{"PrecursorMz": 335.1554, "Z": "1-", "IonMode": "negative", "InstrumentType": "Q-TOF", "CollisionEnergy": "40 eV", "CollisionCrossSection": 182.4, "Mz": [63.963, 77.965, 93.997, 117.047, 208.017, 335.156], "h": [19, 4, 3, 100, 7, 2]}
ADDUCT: [M-H]-
FORMULA: C16H24N4O2S
PRECURSOR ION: C16H23N4O2S-
SMILES: CCn1c(CNS(=O)(=O)N(C)C(C)C2CC2)nc2ccccc21
